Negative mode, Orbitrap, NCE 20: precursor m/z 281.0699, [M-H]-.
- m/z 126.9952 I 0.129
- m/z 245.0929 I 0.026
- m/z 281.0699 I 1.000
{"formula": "C13H15ClN2O3", "fragments": "126.9952 C6H4ClO-", "smiles": "CNC(=O)C1CCCN1C(=O)c1ccc(O)c(Cl)c1"}
